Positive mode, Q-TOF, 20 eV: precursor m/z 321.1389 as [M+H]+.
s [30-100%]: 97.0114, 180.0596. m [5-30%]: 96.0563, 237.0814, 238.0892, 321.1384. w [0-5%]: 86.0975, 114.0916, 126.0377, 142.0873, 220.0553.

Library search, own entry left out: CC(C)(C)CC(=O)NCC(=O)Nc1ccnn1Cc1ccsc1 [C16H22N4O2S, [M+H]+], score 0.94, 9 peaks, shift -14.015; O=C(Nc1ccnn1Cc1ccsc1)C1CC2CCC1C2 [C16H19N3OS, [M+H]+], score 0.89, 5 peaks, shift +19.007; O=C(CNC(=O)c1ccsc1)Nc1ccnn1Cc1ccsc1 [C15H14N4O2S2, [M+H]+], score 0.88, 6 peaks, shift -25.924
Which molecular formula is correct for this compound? C15H20N4O2S
What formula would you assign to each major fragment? 237.0814 C10H13N4OS+, 180.0596 C8H10N3S+, 142.0873 C7H12NO2+, 97.0114 C5H5S+, 96.0563 C4H6N3+
Annotation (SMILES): c1cnn(Cc2ccsc2)c1NC(=O)CNC(=O)C(C)CC
